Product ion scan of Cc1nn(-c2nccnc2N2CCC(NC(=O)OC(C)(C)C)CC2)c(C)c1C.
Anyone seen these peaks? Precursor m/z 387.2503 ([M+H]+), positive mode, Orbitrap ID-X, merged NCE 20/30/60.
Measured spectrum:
(55.0542,25) = C4H7+, (57.0697,60) = C4H9+, (148.0868,93) = C8H10N3+, (160.0870,102) = C9H10N3+, (175.0981,72) = C9H11N4+, (189.1135,25) = C10H13N4+, (201.1135,39) = C11H13N4+, (214.1089,46) = C11H12N5+
(216.1245,844) = C11H14N5+, (228.1245,30) = C12H14N5+, (229.1453,52) = C13H17N4+, (242.1399,60) = C13H16N5+, (270.1711,695) = C15H20N5+, (287.1977,999) = C15H23N6+, (331.1875,274) = C16H23N6O2+, (387.2503,57) = C20H31N6O2+
